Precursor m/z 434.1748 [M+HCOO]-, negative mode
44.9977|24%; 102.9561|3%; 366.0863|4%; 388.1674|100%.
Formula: C21H20FN7
Precursor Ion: C22H21FN7O2-
Fragments: 388.1674 C21H19FN7-
Rdbe: 15
Groups: benzene ring, pyridine, pyrazole, aryl fluoride
Smiles: CC(Nc1cc(-c2cnn(C)c2)cc(Nc2cnccn2)n1)c1ccc(F)cc1
Name: ilginatinib
Instrument: Orbitrap ID-X
Collision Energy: NCE 20
